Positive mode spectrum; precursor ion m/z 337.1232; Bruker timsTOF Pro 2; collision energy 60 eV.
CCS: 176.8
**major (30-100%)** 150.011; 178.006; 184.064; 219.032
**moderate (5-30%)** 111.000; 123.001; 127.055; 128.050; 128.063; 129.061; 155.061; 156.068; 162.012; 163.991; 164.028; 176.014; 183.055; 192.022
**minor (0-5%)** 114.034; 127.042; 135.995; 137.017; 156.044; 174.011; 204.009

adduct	[M+H]+
formula	C16H18ClFN4O
name	3-(2-chlorophenyl)-N-{[(2S,4S)-4-fluoropyrrolidin-2-yl]methyl}-1-methyl-1H-pyrazole-4-carboxamide
smiles	Cn1cc(C(=O)NCC2CC(F)CN2)c(-c2ccccc2Cl)n1
